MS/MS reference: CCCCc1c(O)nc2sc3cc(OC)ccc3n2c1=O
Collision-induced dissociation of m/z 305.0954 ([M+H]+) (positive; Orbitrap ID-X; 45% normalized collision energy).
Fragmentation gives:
41.038;4% 57.070;100% 68.997;3% 83.012;7% 125.059;54% 207.022;2% 305.096;7%
